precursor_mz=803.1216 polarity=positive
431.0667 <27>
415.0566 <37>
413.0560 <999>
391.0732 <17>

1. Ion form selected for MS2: [2M+Na]+
2. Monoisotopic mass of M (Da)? 390.0661
3. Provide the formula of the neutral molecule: C16H14F4N2O3S
4. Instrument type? Bruker timsTOF Pro 2
5. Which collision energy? 20 eV
6. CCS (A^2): 256.4
